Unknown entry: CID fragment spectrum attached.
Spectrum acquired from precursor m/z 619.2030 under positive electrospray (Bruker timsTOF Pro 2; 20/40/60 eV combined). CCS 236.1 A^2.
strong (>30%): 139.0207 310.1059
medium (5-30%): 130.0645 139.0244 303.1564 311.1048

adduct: [2M+H]+
formula: C14H19N3OS2
groups: amide; thiophene
smiles: Cc1scc(C(=O)NCc2nnc(C(C)(C)C)s2)c1C
